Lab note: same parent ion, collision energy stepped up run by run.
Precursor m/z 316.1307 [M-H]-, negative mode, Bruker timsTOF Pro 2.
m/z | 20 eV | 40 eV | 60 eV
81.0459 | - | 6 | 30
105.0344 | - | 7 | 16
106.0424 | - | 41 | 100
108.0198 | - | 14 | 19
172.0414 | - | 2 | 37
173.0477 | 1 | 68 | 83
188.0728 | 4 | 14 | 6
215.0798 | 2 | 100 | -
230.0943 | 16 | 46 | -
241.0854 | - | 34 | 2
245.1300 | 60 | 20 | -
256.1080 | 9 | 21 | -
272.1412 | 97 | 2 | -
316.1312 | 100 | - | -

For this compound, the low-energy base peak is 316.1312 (C16H18N3O4-) and the high-energy base peak is 106.0424 (C5H4N3-).
- Major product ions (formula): 272.1412 C15H18N3O2-, 256.1080 C14H14N3O2-, 230.0943 C12H12N3O2-, 108.0198 C4H2N3O-, 106.0424 C5H4N3-, 105.0344 C7H5O-
- What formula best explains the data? C16H19N3O4
- Proposed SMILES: COc1cc(C(=O)Nc2cnn(C(C)(C)C(=O)O)c2)ccc1C
